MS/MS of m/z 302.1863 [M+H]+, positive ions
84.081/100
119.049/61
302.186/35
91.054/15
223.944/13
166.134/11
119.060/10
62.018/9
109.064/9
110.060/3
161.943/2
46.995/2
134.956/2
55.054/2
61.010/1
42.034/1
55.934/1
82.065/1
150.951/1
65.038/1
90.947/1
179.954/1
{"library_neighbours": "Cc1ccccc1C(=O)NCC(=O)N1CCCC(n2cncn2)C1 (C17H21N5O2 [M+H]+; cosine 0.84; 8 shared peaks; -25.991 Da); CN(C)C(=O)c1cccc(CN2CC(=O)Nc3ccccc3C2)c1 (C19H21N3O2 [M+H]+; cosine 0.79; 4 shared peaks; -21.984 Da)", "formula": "C17H23N3O2", "class": "Benzenoids > Benzene and substituted derivatives > Toluenes", "smiles": "Cc1ccc(C(=O)N2CCN(C(=O)CN3CCCC3)C2)cc1", "instrument": "Orbitrap ID-X", "collision_energy": "merged NCE 20/30/60"}
